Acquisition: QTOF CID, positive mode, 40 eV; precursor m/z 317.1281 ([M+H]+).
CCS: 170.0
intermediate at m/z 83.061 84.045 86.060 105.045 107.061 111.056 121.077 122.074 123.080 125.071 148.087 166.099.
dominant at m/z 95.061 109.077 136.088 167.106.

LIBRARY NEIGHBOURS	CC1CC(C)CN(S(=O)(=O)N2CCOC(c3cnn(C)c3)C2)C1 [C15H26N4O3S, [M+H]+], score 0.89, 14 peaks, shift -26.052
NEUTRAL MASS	316.1205
FORMULA	C12H20N4O4S
FRAGMENTS	136.088 C7H10N3+; 109.077 C6H9N2+; 95.061 C5H7N2+
SMILES	Cn1cc(C2CN(S(=O)(=O)N3CCOCC3)CCO2)cn1
NAME	2-(1-methyl-1H-pyrazol-4-yl)-4-(morpholine-4-sulfonyl)morpholine
